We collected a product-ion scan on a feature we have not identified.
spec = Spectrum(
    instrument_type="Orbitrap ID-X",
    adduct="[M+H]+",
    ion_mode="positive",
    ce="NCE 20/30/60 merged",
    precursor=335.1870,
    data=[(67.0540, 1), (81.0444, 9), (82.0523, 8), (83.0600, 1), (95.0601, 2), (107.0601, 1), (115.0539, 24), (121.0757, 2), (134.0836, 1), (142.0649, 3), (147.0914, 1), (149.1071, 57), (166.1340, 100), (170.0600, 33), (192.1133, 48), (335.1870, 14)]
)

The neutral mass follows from [M+H]+ as 335.1870 - 1.0073 = 334.1797 Da.
Candidate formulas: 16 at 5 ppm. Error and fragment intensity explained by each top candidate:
C12H24ClFN8 +0.2 ppm, 90%
C20H22N4O +1.1 ppm, 100%
C10H20F2N10O +2.3 ppm, 91%
C17H23FN4O2 -2.3 ppm, 100%
C8H25F2N8O2P -2.7 ppm, 94%
Equal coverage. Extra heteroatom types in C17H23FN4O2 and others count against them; C20H22N4O stands (+1.1 ppm, RDBE 12).
Main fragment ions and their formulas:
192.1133 C10H14N3O+, loss of C10H9N
170.0600 C11H8NO+, loss of C9H15N3
166.1340 C9H16N3+, loss of C11H7NO
149.1071 C9H13N2+, loss of C11H10N2O
81.0444 C4H5N2+, loss of C16H18N2O
Parts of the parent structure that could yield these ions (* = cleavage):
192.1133 *C(=O)N1CCC(Cc2ncc[nH]2)CC1
170.0600 *C(=O)c1ccc(-c2ccccc2)[nH]1
166.1340 *N1CCC(Cc2ncc[nH]2)CC1
149.1071 *CCC(CC*)Cc1ncc[nH]1
Assigned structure O=C(c1ccc(-c2ccccc2)[nH]1)N1CCC(Cc2ncc[nH]2)CC1; molecular formula C20H22N4O.
